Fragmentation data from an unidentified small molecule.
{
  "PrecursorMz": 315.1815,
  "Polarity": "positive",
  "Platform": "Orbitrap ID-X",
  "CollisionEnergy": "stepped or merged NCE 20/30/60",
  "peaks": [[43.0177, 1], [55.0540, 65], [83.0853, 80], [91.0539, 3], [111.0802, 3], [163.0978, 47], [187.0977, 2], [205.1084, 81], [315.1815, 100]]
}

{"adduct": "[M+H]+", "formula": "C17H22N4O2", "smiles": "Cc1cc(C)c(-c2noc(C)n2)c(NC(=O)C2CCCCC2)n1", "name": "N-[4,6-DIMETHYL-3-(5-METHYL-1,2,4-OXADIAZOL-3-YL)PYRIDIN-2-YL]CYCLOHEXANECARBOXAMIDE"}
